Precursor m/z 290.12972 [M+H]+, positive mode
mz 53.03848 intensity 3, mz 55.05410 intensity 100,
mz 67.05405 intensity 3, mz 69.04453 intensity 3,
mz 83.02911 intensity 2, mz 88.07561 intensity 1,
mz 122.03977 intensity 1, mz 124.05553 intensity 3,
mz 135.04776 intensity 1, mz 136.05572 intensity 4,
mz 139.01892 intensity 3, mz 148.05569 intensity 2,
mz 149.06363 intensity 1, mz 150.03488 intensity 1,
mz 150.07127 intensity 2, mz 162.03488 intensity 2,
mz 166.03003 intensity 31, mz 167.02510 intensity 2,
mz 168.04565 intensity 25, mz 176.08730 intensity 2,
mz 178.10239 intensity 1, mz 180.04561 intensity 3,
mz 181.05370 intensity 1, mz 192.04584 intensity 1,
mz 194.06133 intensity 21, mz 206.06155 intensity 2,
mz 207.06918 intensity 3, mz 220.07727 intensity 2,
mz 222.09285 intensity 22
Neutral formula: C15H16FN3O2
Formula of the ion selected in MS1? C15H17FN3O2+
Which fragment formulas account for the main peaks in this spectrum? 168.04565 C8H7FNO2+; 166.03003 C8H5FNO2+; 55.05410 C4H7+
What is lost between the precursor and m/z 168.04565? C7H10N2
Compound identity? 3-(4-(1H-PYRAZOL-1-YL)PIPERIDIN-1-YL)-5-FLUOROBENZOIC ACID
Compound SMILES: O=C(O)c1cc(F)cc(N2CCC(n3cccn3)CC2)c1
Which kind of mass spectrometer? Orbitrap ID-X
CE: NCE 60%
